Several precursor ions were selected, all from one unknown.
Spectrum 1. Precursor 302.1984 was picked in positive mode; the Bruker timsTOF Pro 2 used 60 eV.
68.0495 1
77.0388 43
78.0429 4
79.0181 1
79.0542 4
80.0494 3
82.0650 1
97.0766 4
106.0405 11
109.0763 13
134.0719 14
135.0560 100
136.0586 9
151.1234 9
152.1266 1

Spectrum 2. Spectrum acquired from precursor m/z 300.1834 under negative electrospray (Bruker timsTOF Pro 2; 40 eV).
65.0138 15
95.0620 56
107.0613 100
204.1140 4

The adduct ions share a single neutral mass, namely 301.1911 from 302.1984 as [M+H]+; 301.1907 from 300.1834 as [M-H]-.
1. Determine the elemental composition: C16H23N5O
2. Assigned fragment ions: from the [M-H]- precursor, 204.1140 C11H14N3O-, 107.0613 C6H7N2-, 95.0620 C5H7N2-, 65.0138 C3HN2-
3. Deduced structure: Cc1cc(C)n(CC(C)CNC(=O)c2cc(C3CC3)[nH]n2)n1
4. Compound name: 5-cyclopropyl-N-[3-(3,5-dimethyl-1H-pyrazol-1-yl)-2-methylpropyl]-1H-pyrazole-3-carboxamide
